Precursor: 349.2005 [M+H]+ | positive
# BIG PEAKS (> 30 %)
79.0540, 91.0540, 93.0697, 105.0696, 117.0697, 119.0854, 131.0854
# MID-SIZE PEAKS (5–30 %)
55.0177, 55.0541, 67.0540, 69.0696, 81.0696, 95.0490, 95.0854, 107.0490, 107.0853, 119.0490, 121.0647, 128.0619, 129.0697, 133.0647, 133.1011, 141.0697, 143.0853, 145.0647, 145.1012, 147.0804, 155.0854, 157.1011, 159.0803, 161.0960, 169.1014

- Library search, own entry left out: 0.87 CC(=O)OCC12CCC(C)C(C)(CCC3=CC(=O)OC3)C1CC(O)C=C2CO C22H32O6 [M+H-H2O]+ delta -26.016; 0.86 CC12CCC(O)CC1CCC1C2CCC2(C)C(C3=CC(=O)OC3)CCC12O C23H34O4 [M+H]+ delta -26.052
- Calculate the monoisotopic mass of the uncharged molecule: 348.1937
- Formula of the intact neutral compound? C20H28O5
- Is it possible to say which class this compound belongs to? Lipids and lipid-like molecules > Fatty Acyls > Eicosanoids
- Detected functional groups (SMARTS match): ester; lactone; ketone
- What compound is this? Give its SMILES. CCC=CCC1C(=O)C=CC1(CCCCC1CCC(=O)O1)OC(C)=O
- Instrument: Orbitrap ID-X
- Collision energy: 60% (normalized)
